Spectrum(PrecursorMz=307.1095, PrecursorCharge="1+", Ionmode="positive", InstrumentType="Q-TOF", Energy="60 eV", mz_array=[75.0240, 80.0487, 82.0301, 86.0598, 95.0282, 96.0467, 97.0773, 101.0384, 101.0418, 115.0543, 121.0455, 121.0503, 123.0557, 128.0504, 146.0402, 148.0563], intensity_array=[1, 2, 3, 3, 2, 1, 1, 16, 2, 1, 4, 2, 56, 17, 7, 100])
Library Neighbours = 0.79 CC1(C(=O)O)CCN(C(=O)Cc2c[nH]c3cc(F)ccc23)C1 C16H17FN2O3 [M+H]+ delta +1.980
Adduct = [M+H]+
Neutral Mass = 306.1016
Formula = C15H15FN2O4
Fragments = 148.0563 C9H7FN+; 146.0402 C9H5FN+; 101.0384 C8H5+
Smiles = O=C(Cc1c[nH]c2cc(F)ccc12)NC1(C(=O)O)CCOC1
Name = 3-[2-(6-fluoro-1H-indol-3-yl)acetamido]oxolane-3-carboxylic acid
